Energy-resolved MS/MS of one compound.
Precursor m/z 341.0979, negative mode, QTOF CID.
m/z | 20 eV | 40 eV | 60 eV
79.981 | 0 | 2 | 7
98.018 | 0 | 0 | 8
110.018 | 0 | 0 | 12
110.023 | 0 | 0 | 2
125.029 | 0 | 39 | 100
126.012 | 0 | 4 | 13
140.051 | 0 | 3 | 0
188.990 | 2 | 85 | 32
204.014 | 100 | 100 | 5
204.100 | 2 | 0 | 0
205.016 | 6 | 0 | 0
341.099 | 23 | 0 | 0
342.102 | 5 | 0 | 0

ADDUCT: [M-H]-
FORMULA: C15H19FN2O4S
NAME: N-[1-(3,5-dimethyl-1,2-oxazol-4-yl)propyl]-4-fluoro-3-methoxybenzene-1-sulfonamide
SMILES: CCC(NS(=O)(=O)c1ccc(F)c(OC)c1)c1c(C)noc1C
